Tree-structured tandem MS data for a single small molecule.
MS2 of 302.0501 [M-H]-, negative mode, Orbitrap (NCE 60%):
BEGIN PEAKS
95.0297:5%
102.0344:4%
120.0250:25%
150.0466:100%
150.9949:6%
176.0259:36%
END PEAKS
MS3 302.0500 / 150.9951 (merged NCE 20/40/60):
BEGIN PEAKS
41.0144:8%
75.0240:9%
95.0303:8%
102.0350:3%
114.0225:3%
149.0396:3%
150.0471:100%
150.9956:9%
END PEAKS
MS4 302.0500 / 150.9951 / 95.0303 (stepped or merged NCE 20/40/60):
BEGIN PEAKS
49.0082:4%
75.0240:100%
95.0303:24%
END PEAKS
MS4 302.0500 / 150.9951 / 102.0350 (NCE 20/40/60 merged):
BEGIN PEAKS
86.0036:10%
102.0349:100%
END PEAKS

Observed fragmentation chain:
C15H10ClFN3O-, minus C7H6FN3 gives C8H4ClO-
formula: C15H11ClFN3O
smiles: O=C(Cc1cccc(Cl)c1)Nc1n[nH]c2cccc(F)c12
name: EDJ-MED-c8e7a002-13
